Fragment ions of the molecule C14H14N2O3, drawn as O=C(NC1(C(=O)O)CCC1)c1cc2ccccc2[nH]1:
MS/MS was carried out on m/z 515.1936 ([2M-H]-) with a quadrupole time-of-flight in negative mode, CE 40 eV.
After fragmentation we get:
[116.0510,9%]; [185.0718,18%]; [213.1031,69%]; [229.0615,3%]; [239.0829,2%]; [257.0929,100%]
CCS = 231.8
